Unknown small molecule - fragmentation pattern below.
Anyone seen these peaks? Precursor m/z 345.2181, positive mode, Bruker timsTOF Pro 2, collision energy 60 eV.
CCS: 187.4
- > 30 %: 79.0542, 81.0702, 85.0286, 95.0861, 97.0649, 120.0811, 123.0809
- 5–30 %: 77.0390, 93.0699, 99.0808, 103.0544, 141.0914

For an [M+H]+ ion, the uncharged species has mass 345.2181 - 1.0073 = 344.2108 Da.
How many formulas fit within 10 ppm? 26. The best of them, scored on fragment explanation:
C20H28N2O3 +2.4 ppm, 100%
C14H29N6O2P +5.4 ppm, 100%
C13H25FN8O2 +6.9 ppm, 100%
Coverage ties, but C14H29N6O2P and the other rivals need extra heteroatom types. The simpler C20H28N2O3 is right (+2.4 ppm; RDBE 8).
Consistent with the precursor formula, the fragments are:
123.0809 C8H11O+, loss of C12H18N2O2
120.0811 C8H10N+, loss of C12H19NO3; phenylalanine immonium
97.0649 C6H9O+, loss of C14H20N2O2
95.0861 C7H11+, loss of C13H18N2O3
85.0286 C4H5O2+, loss of C16H24N2O
81.0702 C6H9+, loss of C14H20N2O3
79.0542 C6H7+, loss of C14H22N2O3
Fragment-to-structure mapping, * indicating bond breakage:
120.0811 *NC(*)Cc1ccccc1
97.0649 *CC1CCCCO1
79.0542 *c1ccccc1
Everything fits O=C(CCC1CCCCO1)NC(Cc1ccccc1)C(=O)NC1CC1, a C20H28N2O3 molecule.
